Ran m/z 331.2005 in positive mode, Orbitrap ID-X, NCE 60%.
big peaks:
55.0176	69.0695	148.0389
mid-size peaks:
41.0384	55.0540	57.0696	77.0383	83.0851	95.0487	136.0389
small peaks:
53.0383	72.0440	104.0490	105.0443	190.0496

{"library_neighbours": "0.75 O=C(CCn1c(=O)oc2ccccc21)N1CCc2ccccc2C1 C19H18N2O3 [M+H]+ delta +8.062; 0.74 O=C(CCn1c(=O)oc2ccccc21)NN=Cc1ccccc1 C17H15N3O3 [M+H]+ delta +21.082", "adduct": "[M+H]+", "neutral_mass": "330.1943", "candidate_formulas": "C15H30F3O2P (-1.0 ppm), C19H26N2O3 (-3.4 ppm), C10H28FN6O3P (-3.7 ppm); 14 CHNOPSFCl formulas within 5 ppm", "formula": "C19H26N2O3", "fragments": "148.0389 C8H6NO2+; 136.0389 C7H6NO2+; 95.0487 C6H7O+; 83.0851 C6H11+; 69.0695 C5H9+; 57.0696 C4H9+; 55.0540 C4H7+; 55.0176 C3H3O+", "class": "Benzoxazoles / Benzoxazolones", "smiles": "CC1CC(NC(=O)CCn2c(=O)oc3ccccc32)CC(C)(C)C1"}
